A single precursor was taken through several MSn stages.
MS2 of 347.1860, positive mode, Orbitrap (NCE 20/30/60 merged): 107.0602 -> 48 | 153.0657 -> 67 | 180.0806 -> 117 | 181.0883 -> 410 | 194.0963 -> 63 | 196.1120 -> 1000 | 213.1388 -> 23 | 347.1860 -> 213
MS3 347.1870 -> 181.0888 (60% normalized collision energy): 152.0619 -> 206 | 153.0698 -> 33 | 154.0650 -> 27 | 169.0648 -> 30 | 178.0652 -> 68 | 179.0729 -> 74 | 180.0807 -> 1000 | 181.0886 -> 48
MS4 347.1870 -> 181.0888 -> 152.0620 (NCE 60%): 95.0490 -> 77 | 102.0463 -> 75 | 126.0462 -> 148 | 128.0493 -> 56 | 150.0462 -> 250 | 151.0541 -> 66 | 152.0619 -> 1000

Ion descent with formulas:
C21H23N4O+ -(C8H12N3O)-> C13H11N+ -(CH3N)-> C12H8+
Q: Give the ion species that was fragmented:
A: [M+H]+
Q: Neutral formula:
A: C21H22N4O
Q: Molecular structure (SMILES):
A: N(C(=O)c1n[nH]c2c1CCC2)C(Cc1ccc(C)cc1)c1ccccn1
